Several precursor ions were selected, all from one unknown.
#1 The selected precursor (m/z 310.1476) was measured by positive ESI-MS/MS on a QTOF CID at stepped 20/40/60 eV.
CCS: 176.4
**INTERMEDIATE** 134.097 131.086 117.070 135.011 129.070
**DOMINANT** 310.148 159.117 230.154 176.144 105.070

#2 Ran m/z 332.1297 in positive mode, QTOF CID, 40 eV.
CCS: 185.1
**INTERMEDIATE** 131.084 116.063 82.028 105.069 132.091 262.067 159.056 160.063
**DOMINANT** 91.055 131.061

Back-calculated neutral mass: 309.1403 from 310.1476 as [M+H]+, 309.1405 from 332.1297 as [M+Na]+.
1. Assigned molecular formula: C16H23NO3S
2. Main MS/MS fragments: from the [M+Na]+ precursor, 131.084 C10H11+; 105.069 C8H9+; 91.055 C7H7+; 82.028 C4H4NO+
3. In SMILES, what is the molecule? Cc1ccccc1C1CC(C)N(C(=O)CCS(C)(=O)=O)C1
4. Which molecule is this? 3-methanesulfonyl-1-[2-methyl-4-(2-methylphenyl)pyrrolidin-1-yl]propan-1-one
